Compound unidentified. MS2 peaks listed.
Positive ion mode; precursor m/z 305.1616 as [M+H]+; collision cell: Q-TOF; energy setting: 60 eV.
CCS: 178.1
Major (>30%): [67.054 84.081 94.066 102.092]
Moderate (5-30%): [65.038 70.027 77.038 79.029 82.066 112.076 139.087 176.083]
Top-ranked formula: C15H20N4O3. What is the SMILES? CC1CN(C(=O)Cc2noc(C3(C#N)CCCC3)n2)CCO1.
